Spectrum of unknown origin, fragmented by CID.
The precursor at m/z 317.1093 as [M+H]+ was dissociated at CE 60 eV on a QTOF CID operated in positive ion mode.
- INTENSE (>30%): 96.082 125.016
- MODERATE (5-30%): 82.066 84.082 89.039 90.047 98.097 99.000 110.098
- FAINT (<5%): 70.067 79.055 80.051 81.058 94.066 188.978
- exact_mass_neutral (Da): 316.1012
- Identify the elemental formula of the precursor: C14H22ClN2O2S+
- Peak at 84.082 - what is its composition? C5H10N+
- Proposed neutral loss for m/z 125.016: C7H16N2O2S
- Which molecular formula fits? C14H21ClN2O2S
- Can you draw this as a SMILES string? Cc1cccc(S(=O)(=O)NCC2CCCN(C)C2)c1Cl
